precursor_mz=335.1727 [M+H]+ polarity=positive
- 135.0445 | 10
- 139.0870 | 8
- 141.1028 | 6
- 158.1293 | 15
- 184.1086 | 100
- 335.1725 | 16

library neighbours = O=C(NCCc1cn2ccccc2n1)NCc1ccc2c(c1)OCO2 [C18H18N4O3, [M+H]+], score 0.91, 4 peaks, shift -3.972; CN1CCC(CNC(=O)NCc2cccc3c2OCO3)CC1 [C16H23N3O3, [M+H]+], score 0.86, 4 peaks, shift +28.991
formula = C16H22N4O4
fragments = 184.1086 C8H14N3O2+, 158.1293 C7H16N3O+, 141.1028 C7H13N2O+, 139.0870 C7H11N2O+, 135.0445 C8H7O2+
diagnostic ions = 135.0445 = methylenedioxybenzyl or methoxybenzoyl
smiles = c12ccc(CNC(=O)NC3CCN(CC(N)=O)CC3)cc1OCO2
instrument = Bruker timsTOF Pro 2
collision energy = 20 eV
ccs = 180.8
